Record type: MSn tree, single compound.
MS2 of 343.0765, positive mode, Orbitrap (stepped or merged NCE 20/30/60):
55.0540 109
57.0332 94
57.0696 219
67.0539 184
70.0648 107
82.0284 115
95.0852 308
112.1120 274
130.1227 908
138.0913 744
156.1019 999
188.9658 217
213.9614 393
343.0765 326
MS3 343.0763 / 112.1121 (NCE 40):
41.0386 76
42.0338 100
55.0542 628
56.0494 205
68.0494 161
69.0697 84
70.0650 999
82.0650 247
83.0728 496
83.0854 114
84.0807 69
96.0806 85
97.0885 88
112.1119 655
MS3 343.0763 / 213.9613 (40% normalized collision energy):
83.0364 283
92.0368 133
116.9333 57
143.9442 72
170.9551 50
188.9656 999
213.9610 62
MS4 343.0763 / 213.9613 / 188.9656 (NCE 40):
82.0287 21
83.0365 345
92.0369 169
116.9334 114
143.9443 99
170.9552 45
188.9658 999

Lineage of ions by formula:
C13H20BrN4O2+, minus C6H6BrN3O2 gives C7H14N+
C13H20BrN4O2+, minus C7H15NO gives C6H5BrN3O+
Q: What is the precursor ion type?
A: [M+H]+
Q: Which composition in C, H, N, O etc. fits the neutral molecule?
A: C13H19BrN4O2
Q: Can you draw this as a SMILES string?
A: CC1(C)CN(C(=O)NCc2ncc(Br)cn2)CCC1O
